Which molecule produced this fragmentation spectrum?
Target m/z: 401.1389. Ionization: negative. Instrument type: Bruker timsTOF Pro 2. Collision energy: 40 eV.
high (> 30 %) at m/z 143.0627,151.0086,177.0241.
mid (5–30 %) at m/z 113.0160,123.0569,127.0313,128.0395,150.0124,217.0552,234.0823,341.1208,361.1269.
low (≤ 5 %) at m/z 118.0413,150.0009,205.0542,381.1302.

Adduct [M-H]- -> M = 401.1389 + 1.0073 = 402.1462 Da
The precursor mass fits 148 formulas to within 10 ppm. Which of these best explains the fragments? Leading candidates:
C15H20F2N6O5 -0.4 ppm, 98%
C18H25ClF2N4S +1.3 ppm, 98%
C18H19FN6O4 +2.5 ppm, 98%
C16H24F2N6S2 -2.5 ppm, 98%
C16H21F3N6OS +3.0 ppm, 98%
Fragment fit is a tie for C16H21F3N6OS and C15H20F2N6O5. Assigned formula C16H21F3N6OS (+3.0 ppm, RDBE 8).
Going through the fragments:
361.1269 C16H18FN6OS-, loss of F2H2
341.1208 C16H17N6OS-, loss of F3H3
234.0823 C10H12N5S-, loss of C6H8F3NO
217.0552 C10H9N4S-, loss of C6H11F3N2O
177.0241 C7H5N4S-, loss of C9H15F3N2O
151.0086 C5H3N4S-, loss of C11H17F3N2O
150.0124 C6H4N3S-, loss of C10H16F3N3O
143.0627 C6H8FN2O-, loss of C10H12F2N4S
123.0569 C6H7N2O-, loss of C10H13F3N4S
Output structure CC(C(=O)NCC1CC(Nc2ncnc3scnc23)C1)N(C)CC(F)(F)F, formula C16H21F3N6OS.
